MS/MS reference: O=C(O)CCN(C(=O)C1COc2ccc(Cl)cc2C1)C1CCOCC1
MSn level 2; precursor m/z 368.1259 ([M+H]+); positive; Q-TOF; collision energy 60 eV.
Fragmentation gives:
mz,intensity
103.0549,999
139.0316,874
132.0576,438
167.0262,235
131.0501,186
77.0392,133
114.0923,50
102.0470,32
125.0158,25
84.0451,24
149.0157,21
70.0653,21
Collision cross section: 184.6
